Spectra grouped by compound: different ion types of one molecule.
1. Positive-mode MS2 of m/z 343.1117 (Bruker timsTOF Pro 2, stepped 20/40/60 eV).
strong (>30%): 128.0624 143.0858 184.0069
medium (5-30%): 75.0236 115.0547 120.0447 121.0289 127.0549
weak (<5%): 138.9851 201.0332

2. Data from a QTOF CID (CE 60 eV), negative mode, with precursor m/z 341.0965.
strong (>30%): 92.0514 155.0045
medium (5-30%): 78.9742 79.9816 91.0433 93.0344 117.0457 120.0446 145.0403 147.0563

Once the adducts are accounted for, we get 342.1044 from 343.1117 as [M+H]+; 342.1038 from 341.0965 as [M-H]-.
Q: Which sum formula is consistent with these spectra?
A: C18H18N2O3S
Q: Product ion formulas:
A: from the [M-H]- precursor, 155.0045 C6H5NO2S-, 120.0446 C7H6NO-, 92.0514 C6H6N-, 91.0433 C6H5N-, 79.9816 H2NO2S-
Q: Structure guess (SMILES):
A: NS(=O)(=O)c1ccc(C(=O)NC2C3CCc4ccccc4C32)cc1
